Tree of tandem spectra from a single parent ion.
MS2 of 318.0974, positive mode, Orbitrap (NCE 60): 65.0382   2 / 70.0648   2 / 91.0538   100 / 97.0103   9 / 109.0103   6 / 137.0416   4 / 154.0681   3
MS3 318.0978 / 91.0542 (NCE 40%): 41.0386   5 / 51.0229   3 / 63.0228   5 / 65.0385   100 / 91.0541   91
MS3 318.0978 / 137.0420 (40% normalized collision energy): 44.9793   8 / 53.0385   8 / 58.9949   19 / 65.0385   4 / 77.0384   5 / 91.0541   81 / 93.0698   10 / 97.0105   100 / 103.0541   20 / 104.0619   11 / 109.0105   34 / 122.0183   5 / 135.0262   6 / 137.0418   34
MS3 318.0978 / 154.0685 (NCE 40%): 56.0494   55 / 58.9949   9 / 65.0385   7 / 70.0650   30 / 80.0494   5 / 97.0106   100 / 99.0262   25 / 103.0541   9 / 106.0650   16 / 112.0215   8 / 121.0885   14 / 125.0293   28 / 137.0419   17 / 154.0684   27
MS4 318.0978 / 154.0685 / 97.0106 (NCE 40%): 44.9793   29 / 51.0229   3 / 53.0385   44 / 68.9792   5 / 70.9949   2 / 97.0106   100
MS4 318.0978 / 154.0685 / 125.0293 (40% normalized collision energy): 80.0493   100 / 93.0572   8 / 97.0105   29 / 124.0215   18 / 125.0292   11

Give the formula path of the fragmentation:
C17H20NOS2+, minus C10H13NOS2 gives C7H7+
C17H20NOS2+, minus C9H11NOS gives C8H9S+
C17H20NOS2+, minus C9H8OS gives C8H12NS+, minus C3H7N gives C5H5S+
C17H20NOS2+, minus C9H8OS gives C8H12NS+, minus C2H5 gives C6H7NS+
ADDUCT	[M+H]+
FORMULA	C17H19NOS2
NAME	2-(benzylsulfanyl)-N-{[1-(thiophen-3-yl)cyclopropyl]methyl}acetamide
SMILES	O=C(CSCc1ccccc1)NCC1(c2ccsc2)CC1
